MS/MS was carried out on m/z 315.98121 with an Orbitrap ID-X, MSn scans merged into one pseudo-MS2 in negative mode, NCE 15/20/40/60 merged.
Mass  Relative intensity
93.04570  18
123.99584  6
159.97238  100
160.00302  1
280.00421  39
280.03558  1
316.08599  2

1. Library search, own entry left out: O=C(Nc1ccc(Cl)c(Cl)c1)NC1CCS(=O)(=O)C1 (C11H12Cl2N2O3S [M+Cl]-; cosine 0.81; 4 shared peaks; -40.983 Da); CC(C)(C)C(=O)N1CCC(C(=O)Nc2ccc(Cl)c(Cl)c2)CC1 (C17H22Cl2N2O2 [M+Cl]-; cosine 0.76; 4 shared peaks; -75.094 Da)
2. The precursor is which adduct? [M+Cl]-
3. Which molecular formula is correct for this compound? C12H9Cl2N3O
4. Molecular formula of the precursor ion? C12H9Cl3N3O-
5. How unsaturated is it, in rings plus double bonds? 9
6. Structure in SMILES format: O=C(Nc1cccnc1)Nc1cc(Cl)ccc1Cl
